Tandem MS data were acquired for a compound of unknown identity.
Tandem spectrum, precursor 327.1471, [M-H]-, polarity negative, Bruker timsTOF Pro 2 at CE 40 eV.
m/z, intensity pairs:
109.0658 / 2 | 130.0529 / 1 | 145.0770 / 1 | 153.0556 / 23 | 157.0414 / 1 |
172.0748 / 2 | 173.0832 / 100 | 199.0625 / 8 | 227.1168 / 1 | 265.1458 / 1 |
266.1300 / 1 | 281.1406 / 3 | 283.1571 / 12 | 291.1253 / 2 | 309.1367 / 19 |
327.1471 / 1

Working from [M-H]-: M = 327.1471 + 1.0073 = 328.1544 Da.
A 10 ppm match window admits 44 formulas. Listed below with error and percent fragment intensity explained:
C17H20N4O3 +2.5 ppm, 98%
C16H24O7 +6.6 ppm, 96%
C14H26F2O4S +7.3 ppm, 97%
No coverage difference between C17H20N4O3 and C14H26F2O4S was observed; formula = C17H20N4O3 (+2.5 ppm, RDBE 10).
Explaining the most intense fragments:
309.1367 C17H17N4O2-, loss of water (H2O)
283.1571 C16H19N4O-, loss of carbon dioxide (CO2)
199.0625 C10H7N4O-, loss of C7H12O2
173.0832 C9H9N4-, loss of C8H10O3
153.0556 C8H9O3-, loss of C9H10N4
Note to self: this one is Cc1nc(-c2cccc(NC(=O)C3CCC(C(=O)O)CC3)c2)n[nH]1, C17H20N4O3.
